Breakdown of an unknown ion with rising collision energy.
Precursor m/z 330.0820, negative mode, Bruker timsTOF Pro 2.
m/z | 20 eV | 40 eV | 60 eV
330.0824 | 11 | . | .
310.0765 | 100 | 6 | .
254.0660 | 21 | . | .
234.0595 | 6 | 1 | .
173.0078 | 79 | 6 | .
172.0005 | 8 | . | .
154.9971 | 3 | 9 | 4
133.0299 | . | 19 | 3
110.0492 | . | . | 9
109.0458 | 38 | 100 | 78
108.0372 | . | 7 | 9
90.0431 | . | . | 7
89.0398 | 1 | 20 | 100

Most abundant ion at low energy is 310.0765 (C14H16NO5S-); at high energy it is 89.0398 (C7H5-).
Question: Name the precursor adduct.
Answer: [M-H]-
Question: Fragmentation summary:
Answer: 310.0765 C14H16NO5S-, 254.0660 C12H13FNO2S-, 173.0078 C7H6FO2S-, 109.0458 C7H6F-, 89.0398 C7H5-
Question: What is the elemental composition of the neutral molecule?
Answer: C14H18FNO5S
Question: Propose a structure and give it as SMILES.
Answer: COCC1(C(=O)O)CCCN1S(=O)(=O)c1cccc(C)c1F
Question: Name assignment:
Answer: 1-(2-fluoro-3-methylbenzenesulfonyl)-2-(methoxymethyl)pyrrolidine-2-carboxylic acid
